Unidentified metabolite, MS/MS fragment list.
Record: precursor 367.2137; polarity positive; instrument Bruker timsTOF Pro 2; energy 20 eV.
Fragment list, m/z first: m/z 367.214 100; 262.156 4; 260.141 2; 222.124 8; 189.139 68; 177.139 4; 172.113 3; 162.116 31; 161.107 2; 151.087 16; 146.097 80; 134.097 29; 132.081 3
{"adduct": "[M+H]+", "formula": "C21H26N4O2", "smiles": "CNC(=O)c1cccc(NC(=O)C(C)N2CCN(C)c3ccccc3C2)c1"}
